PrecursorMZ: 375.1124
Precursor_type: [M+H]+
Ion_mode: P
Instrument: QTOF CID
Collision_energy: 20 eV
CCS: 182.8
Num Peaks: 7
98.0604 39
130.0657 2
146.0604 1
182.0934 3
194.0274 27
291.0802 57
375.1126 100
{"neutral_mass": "374.1049", "precursor_ion": "C17H19N4O4S+", "fragments": "291.0802 C14H15N2O3S+; 194.0274 C9H8NO2S+; 98.0604 C5H8NO+", "formula": "C17H18N4O4S", "rdbe": "11", "groups": "sulfonamide; benzene ring; pyridine; morpholine", "smiles": "Cc1noc(C2C(C)OCCN2S(=O)(=O)c2cnc3ccccc3c2)n1", "name": "3-{[(2R,3S)-2-methyl-3-(3-methyl-1,2,4-oxadiazol-5-yl)morpholin-4-yl]sulfonyl}quinoline"}
